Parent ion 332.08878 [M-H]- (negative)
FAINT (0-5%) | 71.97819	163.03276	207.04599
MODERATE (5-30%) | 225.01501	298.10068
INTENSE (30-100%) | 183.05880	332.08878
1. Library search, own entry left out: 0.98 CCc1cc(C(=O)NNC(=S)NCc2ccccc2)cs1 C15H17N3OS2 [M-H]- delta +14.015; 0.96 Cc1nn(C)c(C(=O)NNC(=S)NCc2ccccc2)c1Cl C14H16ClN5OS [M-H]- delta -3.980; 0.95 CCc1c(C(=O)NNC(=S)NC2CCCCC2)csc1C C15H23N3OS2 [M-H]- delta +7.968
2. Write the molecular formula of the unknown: C16H19N3OS2
3. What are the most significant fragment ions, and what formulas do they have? 225.01501 C9H9N2OS2-; 183.05880 C8H11N2OS-; 71.97819 CN2S-
4. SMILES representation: CCc1c(C(=O)NNC(=S)NCc2ccccc2)csc1C
5. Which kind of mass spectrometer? Orbitrap ID-X
6. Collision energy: 20% (normalized)
